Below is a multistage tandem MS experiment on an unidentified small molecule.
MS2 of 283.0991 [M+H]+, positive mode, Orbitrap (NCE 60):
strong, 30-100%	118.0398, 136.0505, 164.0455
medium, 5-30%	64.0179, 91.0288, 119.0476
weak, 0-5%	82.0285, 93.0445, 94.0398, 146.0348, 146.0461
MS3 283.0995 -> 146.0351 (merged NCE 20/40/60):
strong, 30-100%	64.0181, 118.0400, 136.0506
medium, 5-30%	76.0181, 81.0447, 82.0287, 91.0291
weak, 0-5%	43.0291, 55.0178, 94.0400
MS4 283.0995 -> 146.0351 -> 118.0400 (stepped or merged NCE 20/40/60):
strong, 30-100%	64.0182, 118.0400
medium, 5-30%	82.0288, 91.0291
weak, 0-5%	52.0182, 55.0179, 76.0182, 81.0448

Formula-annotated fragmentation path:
C15H12FN4O+ -(C8H8FN)-> C7H4N3O+ -(CO)-> C6H4N3+
1. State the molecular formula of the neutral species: C15H11FN4O
2. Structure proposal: O=C(c1ccnc2nc[nH]c12)N1CCc2ccc(F)cc21
